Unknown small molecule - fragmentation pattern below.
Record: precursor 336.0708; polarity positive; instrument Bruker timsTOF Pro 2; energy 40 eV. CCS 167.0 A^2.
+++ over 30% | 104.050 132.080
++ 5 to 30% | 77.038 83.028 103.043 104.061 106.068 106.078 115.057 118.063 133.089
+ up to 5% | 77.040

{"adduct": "[M+H-H2O]+", "precursor_ion": "C16H15FNO4S+", "diagnostic_ions": "77.038 = phenyl", "formula": "C16H16FNO5S", "groups": "carboxylic acid, alcohol, aniline nitrogen, sulfonamide, benzene ring, aryl fluoride", "smiles": "CC(O)CN(c1ccccc1)S(=O)(=O)c1ccc(F)c(C(=O)O)c1"}
